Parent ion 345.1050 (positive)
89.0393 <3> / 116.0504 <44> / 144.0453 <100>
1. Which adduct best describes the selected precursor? [M+H]+
2. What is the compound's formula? C18H14F2N2O3
3. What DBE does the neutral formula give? 12
4. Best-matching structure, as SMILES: COC(=O)C(NC(=O)c1cccc2[nH]ccc12)c1cc(F)ccc1F
5. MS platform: Bruker timsTOF Pro 2
6. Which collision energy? 40 eV
7. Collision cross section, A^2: 175.8
